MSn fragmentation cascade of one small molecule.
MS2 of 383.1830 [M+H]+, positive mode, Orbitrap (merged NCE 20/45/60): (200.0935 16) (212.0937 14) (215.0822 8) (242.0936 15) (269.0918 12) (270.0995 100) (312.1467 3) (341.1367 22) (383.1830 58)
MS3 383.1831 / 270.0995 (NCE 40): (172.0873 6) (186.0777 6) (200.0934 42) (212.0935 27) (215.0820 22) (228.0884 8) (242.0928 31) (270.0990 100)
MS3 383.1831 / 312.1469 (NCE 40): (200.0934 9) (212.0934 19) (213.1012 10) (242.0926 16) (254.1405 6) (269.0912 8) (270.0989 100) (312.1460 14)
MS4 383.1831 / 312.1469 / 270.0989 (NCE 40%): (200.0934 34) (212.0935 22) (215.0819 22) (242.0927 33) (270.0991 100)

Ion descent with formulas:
C19H23N6O3+, minus C6H11NO gives C13H12N5O2+
C19H23N6O3+, minus C3H5NO gives C16H18N5O2+, minus C3H6 gives C13H12N5O2+
formula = C19H22N6O3
class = Benzenoids / Phenol ethers
smiles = CC(Oc1ccc2c(c1)OCCn1cc(-c3ncnn3C(C)C)nc1-2)C(N)=O
